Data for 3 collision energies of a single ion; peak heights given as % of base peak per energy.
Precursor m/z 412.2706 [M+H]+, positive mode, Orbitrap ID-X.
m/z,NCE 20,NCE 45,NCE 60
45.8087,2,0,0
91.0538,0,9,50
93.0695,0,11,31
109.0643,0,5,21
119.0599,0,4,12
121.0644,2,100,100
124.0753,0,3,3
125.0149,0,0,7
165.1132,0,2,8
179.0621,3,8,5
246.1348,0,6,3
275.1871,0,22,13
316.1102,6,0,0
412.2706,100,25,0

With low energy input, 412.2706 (C23H34N5O2+) is the prominent product ion; with high energy input, 121.0644 (C8H9O+) is.
Question: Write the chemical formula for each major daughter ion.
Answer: 275.1871 C15H23N4O+, 121.0644 C8H9O+
Question: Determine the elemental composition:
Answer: C23H33N5O2
Question: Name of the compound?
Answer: N-[(2-METHOXYPHENYL)METHYL]-3-{1-[6-(PROPYLAMINO)PYRIMIDIN-4-YL]PIPERIDIN-4-YL}PROPANAMIDE
Question: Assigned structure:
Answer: CCCNc1cc(N2CCC(CCC(=O)NCc3ccccc3OC)CC2)ncn1
